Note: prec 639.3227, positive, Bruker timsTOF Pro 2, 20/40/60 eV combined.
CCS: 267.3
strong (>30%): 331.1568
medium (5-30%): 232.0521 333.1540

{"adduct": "[2M+Na]+", "neutral_mass": "308.1671", "formula": "C15H24N4OS", "fragments": "331.1568 C15H24N4NaOS+; 232.0521 C9H11N3NaOS+", "groups": "urea, pyrrolidine", "smiles": "CC1(C)CCCN1C(=O)Nc1nnc(C2CCCCC2)s1", "name": "N-(5-cyclohexyl-1,3,4-thiadiazol-2-yl)-2,2-dimethylpyrrolidine-1-carboxamide"}
